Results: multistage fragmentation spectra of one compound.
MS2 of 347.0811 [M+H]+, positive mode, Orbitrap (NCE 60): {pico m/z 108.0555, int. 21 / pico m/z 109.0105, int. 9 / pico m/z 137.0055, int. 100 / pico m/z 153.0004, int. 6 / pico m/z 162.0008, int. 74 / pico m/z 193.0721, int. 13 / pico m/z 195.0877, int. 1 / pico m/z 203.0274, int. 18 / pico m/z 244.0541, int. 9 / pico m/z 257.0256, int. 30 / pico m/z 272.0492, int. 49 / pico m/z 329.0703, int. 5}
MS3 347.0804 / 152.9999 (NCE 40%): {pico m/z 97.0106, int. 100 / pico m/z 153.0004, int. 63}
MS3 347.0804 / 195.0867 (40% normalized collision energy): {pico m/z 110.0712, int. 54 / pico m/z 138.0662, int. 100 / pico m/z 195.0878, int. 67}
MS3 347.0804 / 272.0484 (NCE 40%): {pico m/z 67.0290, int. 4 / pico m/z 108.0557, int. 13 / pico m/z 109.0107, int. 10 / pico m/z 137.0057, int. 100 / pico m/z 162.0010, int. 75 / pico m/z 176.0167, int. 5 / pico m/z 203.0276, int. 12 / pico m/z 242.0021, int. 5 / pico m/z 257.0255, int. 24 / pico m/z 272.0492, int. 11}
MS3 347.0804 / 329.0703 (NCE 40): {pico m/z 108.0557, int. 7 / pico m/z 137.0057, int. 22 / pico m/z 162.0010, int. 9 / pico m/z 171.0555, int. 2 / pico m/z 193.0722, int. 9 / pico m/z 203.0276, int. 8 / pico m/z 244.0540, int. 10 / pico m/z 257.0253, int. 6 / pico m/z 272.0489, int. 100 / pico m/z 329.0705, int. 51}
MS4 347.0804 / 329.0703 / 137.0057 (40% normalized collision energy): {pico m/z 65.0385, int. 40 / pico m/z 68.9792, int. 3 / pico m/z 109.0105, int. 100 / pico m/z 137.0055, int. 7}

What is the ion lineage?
C15H15N4O4S+, minus C8H10N4O2 gives C7H5O2S+
C15H15N4O4S+, minus C7H4O2S gives C8H11N4O2+
C15H15N4O4S+, minus C2H5NO2 gives C13H10N3O2S+
C15H15N4O4S+, minus H2O gives C15H13N4O3S+, minus C8H8N4O2 gives C7H5OS+
FORMULA	C15H14N4O4S
SMILES	Cn1c(=O)c2nc(Sc3ccccc3C(=O)O)n(C)c2n(C)c1=O
NAME	2-[(1,3,9-trimethyl-2,6-dioxo-2,3,6,9-tetrahydro-1H-purin-8-yl)sulfanyl]benzoic acid
